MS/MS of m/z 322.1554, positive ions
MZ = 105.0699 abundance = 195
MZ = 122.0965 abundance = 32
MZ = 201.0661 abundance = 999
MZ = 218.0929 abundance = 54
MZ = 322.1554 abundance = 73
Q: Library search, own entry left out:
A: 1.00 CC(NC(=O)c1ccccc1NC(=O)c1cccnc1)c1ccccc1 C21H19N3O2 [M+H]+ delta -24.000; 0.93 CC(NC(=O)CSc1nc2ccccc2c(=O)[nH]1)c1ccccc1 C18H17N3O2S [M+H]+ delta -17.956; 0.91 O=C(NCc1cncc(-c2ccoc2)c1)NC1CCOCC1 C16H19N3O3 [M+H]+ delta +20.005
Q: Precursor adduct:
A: [M+H]+
Q: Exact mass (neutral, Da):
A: 321.1477
Q: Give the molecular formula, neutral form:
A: C19H19N3O2
Q: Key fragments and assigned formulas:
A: 218.0929 C11H12N3O2+; 201.0661 C11H9N2O2+; 105.0699 C8H9+
Q: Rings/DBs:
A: 12
Q: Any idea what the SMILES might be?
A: CC(NC(=O)CCc1nc2ccccc2c(=O)[nH]1)c1ccccc1
Q: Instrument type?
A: Orbitrap ID-X
Q: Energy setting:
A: NCE 20%
